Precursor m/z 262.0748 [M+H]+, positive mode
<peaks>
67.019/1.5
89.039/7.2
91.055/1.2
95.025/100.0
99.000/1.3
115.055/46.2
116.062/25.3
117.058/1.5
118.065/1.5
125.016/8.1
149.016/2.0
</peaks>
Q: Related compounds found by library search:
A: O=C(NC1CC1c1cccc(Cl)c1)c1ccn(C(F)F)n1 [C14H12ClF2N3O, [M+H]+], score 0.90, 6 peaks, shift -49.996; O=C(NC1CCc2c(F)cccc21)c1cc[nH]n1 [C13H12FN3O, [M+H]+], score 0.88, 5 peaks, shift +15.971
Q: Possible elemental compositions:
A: C5H14Cl2FN7 (+1.3 ppm), C13H12ClN3O (+2.4 ppm), C12H17Cl2NO (-4.6 ppm); 26 CHNOPSFCl formulas within 10 ppm
Q: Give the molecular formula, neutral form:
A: C13H12ClN3O
Q: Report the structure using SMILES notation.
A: O=C(NC1CC1c1cccc(Cl)c1)c1cc[nH]n1
Q: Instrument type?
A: Bruker timsTOF Pro 2
Q: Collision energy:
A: 60 eV
Q: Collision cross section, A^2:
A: 162.7
